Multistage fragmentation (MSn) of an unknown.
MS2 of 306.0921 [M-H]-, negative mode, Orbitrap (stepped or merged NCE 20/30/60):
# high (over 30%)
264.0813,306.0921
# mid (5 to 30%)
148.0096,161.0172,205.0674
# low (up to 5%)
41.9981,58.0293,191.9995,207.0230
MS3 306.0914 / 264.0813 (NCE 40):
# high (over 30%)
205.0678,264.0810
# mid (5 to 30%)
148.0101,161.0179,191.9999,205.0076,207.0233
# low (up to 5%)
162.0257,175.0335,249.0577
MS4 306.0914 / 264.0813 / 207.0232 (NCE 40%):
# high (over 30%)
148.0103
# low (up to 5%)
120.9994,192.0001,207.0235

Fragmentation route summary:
C14H16N3O3S-, minus C2H2O gives C12H14N3O2S-, minus C3H7N gives C9H7N2O2S-
Formula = C14H17N3O3S
Smiles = O=C(OC)c1cnc(NCCCNC(C)=O)c2ccsc12
